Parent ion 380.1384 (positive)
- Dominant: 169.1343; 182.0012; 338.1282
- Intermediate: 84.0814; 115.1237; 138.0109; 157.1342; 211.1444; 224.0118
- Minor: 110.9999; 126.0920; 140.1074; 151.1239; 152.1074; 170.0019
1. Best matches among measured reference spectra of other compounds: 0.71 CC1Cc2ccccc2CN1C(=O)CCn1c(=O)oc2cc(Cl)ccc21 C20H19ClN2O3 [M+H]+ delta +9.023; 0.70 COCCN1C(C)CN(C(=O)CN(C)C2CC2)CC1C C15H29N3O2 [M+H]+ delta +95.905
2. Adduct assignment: [M+H]+
3. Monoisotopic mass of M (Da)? 379.1299
4. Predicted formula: C18H22ClN3O4
5. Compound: N-[(1-acetylpyrrolidin-3-yl)methyl]-3-(6-chloro-2-oxo-2,3-dihydro-1,3-benzoxazol-3-yl)-N-methylpropanamide
6. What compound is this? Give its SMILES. N1(C(C)=O)CCC(CN(C)C(=O)CCn2c(=O)oc3cc(Cl)ccc32)C1
7. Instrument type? Bruker timsTOF Pro 2
8. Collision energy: 40 eV
9. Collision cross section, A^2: 183.0
